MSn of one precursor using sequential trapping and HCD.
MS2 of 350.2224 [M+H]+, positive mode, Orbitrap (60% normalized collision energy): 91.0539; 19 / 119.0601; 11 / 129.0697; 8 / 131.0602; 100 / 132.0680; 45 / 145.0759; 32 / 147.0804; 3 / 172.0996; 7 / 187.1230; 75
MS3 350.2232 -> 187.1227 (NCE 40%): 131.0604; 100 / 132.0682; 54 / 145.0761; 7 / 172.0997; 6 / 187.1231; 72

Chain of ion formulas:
C22H28N3O+ -(C10H13NO)-> C12H15N2+
{"formula": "C22H27N3O", "smiles": "CC(C)CC(NC(=O)CCCc1ccccc1)c1nc2ccccc2[nH]1"}
